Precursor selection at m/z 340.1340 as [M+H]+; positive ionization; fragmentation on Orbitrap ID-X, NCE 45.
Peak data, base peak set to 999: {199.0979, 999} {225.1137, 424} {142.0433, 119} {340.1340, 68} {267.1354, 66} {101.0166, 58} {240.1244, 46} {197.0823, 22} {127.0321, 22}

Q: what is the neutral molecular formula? C16H17N7S. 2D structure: Cc1nsc(N2CCN(c3ccc(-c4cccnc4)nn3)CC2)n1.
